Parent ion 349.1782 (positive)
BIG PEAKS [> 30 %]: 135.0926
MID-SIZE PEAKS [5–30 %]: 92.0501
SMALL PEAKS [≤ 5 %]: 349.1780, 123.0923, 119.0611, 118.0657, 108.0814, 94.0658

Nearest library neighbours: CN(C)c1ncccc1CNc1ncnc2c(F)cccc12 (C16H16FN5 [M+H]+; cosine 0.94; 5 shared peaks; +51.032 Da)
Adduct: [M+H]+
Empirical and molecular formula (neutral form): C19H20N6O
What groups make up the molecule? amide; benzene ring; pyridine
2D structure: C(=O)(Nc1ccccc1)c1ccc(NCc2cccnc2N(C)C)nn1
Instrument: Bruker timsTOF Pro 2
Energy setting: 20/40/60 eV combined
